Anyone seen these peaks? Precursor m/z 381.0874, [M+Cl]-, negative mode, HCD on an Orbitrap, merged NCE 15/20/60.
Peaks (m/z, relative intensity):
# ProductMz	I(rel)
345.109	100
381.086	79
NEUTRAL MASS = 346.1178
CANDIDATE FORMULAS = C14H25ClF2O3S (-0.3 ppm), C18H14N6O2 (+0.5 ppm), C15H18ClF3N4 (+2.3 ppm), C9H23ClN6O4S (-2.9 ppm), C17H18F4O3 (-3.5 ppm); 44 CHNOPSFCl formulas within 5 ppm
FORMULA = C18H14N6O2
CLASS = Organoheterocyclic compounds / Pteridines and derivatives
SMILES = Nc1nc(N)c2nc(-c3cccc(O)c3)c(-c3cccc(O)c3)nc2n1
